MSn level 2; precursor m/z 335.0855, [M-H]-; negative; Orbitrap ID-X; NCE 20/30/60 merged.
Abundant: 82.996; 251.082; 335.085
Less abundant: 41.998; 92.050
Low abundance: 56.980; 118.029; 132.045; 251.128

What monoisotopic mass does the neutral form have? 336.0932. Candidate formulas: C19H16N2O2S (-1.4 ppm), C9H22FN2O6PS (+2.2 ppm), C11H24Cl2FN2O2P (-2.6 ppm); 45 CHNOPSFCl formulas within 5 ppm. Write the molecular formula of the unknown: C19H16N2O2S. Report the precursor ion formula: C19H15N2O2S-. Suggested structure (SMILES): Cc1cccc(NC(=O)c2cccc(NC(=O)c3cccs3)c2)c1.
